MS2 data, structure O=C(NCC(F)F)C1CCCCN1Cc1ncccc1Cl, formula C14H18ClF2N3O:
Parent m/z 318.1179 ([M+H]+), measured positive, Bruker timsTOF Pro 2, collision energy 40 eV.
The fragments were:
82.066 4
83.074 7
96.082 4
126.012 6
180.058 3
181.054 5
192.059 5
209.085 100
CCS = 168.3
